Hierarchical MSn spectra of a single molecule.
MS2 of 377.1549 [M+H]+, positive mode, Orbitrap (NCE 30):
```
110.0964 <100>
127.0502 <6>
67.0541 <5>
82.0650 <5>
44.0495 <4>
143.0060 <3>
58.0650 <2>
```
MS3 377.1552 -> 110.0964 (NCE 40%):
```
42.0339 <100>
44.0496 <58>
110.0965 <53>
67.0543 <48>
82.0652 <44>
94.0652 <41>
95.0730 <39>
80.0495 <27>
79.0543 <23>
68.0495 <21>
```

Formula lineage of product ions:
C19H23ClFN4O+ -(C12H11ClFN3O)-> C7H12N+
formula: C19H22ClFN4O
class: Carboxylic acid derivatives
smiles: Clc1cc(CN(CC2C3CN(C)CC32)C(=O)c2cn(C)cn2)ccc1F
